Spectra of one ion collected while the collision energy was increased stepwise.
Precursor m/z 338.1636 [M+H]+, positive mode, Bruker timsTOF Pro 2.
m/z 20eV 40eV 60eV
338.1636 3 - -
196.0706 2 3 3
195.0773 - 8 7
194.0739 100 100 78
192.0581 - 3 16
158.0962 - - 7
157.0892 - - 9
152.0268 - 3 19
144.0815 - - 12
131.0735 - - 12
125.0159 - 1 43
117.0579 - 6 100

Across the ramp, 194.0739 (C11H13ClN+) is the base peak at the low end and 117.0579 (C8H7N+) at the high end.
1. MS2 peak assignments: 194.0739 C11H13ClN+; 192.0581 C11H11ClN+; 152.0268 C8H7ClN+; 144.0815 C10H10N+; 131.0735 C9H9N+; 125.0159 C7H6Cl+; 117.0579 C8H7N+
2. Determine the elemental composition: C17H24ClN3O2
3. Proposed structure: O(C)C1CC(C(N)=O)N(Cc2c(Cl)cccc2N2CCCC2)C1
